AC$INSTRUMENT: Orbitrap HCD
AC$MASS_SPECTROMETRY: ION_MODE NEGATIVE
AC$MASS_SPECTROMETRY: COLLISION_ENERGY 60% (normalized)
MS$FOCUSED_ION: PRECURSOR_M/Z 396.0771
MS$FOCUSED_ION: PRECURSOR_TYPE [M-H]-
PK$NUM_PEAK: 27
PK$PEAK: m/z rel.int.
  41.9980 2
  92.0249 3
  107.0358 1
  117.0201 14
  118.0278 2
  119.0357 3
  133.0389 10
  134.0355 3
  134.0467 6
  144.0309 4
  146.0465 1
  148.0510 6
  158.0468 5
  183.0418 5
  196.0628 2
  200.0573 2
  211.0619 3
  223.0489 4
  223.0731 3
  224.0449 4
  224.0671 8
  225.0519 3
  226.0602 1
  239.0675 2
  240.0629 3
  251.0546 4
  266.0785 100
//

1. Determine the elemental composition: C18H13ClFN7O
2. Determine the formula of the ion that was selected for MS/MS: C18H12ClFN7O-
3. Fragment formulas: 266.0785 C12H8N7O-; 224.0671 C10H6N7-; 117.0201 C5HN4-
4. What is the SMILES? C1C(=O)Nc2c(c(C)nn2-c2ncnc3nc[nH]c23)C1c1ccc(F)cc1Cl
5. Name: TM-N1324
